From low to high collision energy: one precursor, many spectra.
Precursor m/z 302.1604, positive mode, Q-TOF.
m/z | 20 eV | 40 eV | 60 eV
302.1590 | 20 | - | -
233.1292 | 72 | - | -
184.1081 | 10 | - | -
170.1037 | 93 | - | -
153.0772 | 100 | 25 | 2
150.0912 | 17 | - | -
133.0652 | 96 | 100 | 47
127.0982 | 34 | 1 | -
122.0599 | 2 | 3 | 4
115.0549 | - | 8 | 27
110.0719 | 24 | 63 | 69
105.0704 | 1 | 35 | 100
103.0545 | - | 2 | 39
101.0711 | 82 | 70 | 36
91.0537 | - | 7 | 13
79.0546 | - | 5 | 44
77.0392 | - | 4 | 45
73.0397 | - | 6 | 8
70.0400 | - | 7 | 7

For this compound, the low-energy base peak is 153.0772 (C6H9N4O+) and the high-energy base peak is 105.0704 (C8H9+).
ADDUCT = [M+H]+
FRAGMENTS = 233.1292 C13H17N2O2+; 170.1037 C6H12N5O+; 153.0772 C6H9N4O+; 150.0912 C9H12NO+; 133.0652 C9H9O+; 127.0982 C5H11N4+; 115.0549 C9H7+; 110.0719 C5H8N3+
FORMULA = C15H19N5O2
SMILES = O=C(NCCCn1cncn1)NC1c2ccccc2CC1O
NAME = 3-[(1R,2S)-2-hydroxy-2,3-dihydro-1H-inden-1-yl]-1-[3-(1H-1,2,4-triazol-1-yl)propyl]urea
